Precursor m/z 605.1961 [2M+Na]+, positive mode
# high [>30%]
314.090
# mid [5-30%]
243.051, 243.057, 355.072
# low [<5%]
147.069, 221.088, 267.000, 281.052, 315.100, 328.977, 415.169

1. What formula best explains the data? C14H14FN3O3
2. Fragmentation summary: 243.057 C13H8FN2O2+
3. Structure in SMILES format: c1(-n2ccc(C(=O)N(C)CC(=O)O)n2)ccc(F)cc1C
4. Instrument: Bruker timsTOF Pro 2
5. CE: stepped 20/40/60 eV
6. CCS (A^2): 227.5
